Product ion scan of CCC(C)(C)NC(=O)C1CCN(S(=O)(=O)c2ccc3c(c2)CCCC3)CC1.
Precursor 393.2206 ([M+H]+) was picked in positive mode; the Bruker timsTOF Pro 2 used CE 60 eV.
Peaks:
strong (>30%): 131.086 [C10H11+] 91.055 [C7H7+]
medium (5-30%): 116.062 [C9H8+] 195.048 [C10H11O2S+] 129.071 [C10H9+] 159.092 82.065 [C5H8N+]
weak (<5%): 115.054 [C9H7+]
CCS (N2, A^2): 196.3
